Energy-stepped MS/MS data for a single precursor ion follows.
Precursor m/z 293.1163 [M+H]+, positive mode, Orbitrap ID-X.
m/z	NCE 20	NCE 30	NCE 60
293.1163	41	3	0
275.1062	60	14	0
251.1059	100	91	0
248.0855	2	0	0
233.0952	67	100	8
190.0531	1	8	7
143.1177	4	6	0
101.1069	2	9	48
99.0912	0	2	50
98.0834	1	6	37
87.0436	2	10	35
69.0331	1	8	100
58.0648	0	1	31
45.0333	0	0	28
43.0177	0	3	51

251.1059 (C9H19N2O4S+) is most intense at low collision energy but is overtaken by 69.0331 (C4H5O+) at high collision energy.
Peak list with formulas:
275.1062 C11H19N2O4S+; 251.1059 C9H19N2O4S+; 233.0952 C9H17N2O3S+; 101.1069 C5H13N2+; 99.0912 C5H11N2+; 98.0834 C5H10N2+; 87.0436 C4H7O2+; 69.0331 C4H5O+
Formula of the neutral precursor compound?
C11H20N2O5S
Elucidated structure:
CC(=O)N1CCCN(S(=O)(=O)CCCC(=O)O)CC1
